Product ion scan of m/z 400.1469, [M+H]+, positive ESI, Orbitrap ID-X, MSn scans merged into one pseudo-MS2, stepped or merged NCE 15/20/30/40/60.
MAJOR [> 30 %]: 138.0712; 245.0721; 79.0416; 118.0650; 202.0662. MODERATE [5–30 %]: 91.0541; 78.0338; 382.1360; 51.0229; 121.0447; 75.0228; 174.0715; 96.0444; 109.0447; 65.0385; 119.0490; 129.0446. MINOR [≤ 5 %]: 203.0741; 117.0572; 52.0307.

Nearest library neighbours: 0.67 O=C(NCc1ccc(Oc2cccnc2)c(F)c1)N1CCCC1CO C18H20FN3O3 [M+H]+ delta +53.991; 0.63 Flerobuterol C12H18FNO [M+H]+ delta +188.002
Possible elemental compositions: C12H21F3N7O3P (+0.2 ppm), C21H19F2N3O3 (+0.4 ppm), C18H24Cl2FN5 (+0.9 ppm), C19H24F2NO4P (-3.7 ppm); 67 CHNOPSFCl formulas within 5 ppm
Which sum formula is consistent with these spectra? C21H19F2N3O3
Main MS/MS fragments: 245.0721 C13H10FN2O2+, 138.0712 C8H9FN+, 79.0416 C5H5N+
Which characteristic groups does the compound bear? alcohol, urea, benzene ring, pyridine, aryl fluoride
Assigned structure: O=C(NCc1ccc(Oc2cccnc2)c(F)c1)NCC(O)c1ccc(F)cc1
